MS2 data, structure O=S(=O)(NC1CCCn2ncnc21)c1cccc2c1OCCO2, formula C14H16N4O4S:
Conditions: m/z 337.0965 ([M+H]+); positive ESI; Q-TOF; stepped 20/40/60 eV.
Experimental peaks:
{107.0135, 26} C6H3O2+;
{122.0720, 100} C6H8N3+;
{135.0445, 9} C8H7O2+;
{199.0070, 7} C9H3N4S+;
{337.0971, 85} C14H17N4O4S+
